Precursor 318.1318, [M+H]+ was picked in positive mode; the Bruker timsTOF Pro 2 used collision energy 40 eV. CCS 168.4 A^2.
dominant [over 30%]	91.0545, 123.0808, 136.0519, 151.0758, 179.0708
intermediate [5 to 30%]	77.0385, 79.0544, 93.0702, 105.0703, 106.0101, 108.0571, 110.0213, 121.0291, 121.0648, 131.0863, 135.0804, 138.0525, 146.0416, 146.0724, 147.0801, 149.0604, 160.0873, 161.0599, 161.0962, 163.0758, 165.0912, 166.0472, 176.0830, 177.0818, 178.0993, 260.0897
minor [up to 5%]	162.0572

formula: C15H18F3NO3
fragments: 179.0708 C10H11O3+; 151.0758 C9H11O2+; 136.0519 C8H8O2+; 135.0804 C9H11O+; 123.0808 C8H11O+; 121.0648 C8H9O+; 93.0702 C7H9+; 91.0545 C7H7+
groups: amide, methoxy, benzene ring, trifluoromethyl
smiles: C(F)(F)(F)CN(CC=C)C(=O)c1cc(OC)c(C)c(OC)c1
